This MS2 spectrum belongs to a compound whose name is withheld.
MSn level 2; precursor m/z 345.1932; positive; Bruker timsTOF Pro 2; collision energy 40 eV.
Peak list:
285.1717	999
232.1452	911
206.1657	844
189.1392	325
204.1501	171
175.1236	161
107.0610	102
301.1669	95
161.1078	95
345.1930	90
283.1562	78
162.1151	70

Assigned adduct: [M+H]+. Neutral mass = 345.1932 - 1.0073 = 344.1859 Da.
Elemental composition C18H24N4O3 (+3.1 ppm, RDBE 9), picked from 41 formulas within 10 ppm.
Candidate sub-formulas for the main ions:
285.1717 C16H21N4O+, loss of C2H4O2
232.1452 C13H18N3O+, loss of C5H7NO2
206.1657 C12H20N3+, loss of C6H5NO3
204.1501 C12H18N3+, loss of C6H7NO3
189.1392 C12H17N2+, loss of C6H8N2O3
What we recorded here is 3-(methoxymethyl)-N-{2-[1-(pyridin-4-yl)piperidin-4-yl]ethyl}-1,2-oxazole-4-carboxamide, with formula C18H24N4O3 and SMILES COCc1nocc1C(=O)NCCC1CCN(c2ccncc2)CC1.
